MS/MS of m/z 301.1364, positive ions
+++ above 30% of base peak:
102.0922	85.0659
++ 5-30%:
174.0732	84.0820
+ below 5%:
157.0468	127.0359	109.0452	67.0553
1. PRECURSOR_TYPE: [M+H]+
2. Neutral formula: C14H18F2N2O3
3. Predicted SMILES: O=C(NCCOc1ccc(F)cc1F)NCC1CCCO1
4. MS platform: Bruker timsTOF Pro 2
5. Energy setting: 40 eV
6. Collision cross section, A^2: 165.5
